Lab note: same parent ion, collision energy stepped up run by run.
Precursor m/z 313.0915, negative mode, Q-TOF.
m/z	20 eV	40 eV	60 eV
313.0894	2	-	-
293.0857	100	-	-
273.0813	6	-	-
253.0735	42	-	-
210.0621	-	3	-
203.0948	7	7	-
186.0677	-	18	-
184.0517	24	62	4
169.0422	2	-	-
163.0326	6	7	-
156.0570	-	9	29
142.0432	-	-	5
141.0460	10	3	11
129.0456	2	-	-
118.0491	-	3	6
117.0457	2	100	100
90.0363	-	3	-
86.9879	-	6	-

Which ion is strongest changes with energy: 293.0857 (C13H11F2N4O2-) at the low end, 117.0457 (C7H5N2-) at the high end.
Question: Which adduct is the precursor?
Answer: [M-H]-
Question: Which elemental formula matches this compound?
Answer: C13H13F3N4O2
Question: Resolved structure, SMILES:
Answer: O=C(CC(F)(F)F)NCCNC(=O)c1[nH]nc2ccccc12
